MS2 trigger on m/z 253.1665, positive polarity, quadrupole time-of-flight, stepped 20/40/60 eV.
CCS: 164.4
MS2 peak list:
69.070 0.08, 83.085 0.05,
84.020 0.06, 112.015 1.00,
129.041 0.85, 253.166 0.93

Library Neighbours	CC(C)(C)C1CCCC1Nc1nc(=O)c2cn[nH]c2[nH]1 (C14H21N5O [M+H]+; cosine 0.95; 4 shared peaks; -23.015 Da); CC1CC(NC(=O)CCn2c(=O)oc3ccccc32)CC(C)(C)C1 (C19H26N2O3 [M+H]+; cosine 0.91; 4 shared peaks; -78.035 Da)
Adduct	[M+H]+
Candidate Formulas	C9H21FN4O3 (-2.2 ppm), C12H20N4O2 (+2.4 ppm), C10H25N2O3P (-4.2 ppm), C11H25ClN2O2 (-4.9 ppm), C7H21ClN8 (+5.8 ppm); 6 CHNOPSFCl formulas within 10 ppm
Formula	C12H20N4O2
Fragments	129.041 C3H5N4O2+; 112.015 C3H2N3O2+; 69.070 C5H9+
Smiles	O=C(NCC1CCCCCCC1)c1nc(=O)[nH][nH]1
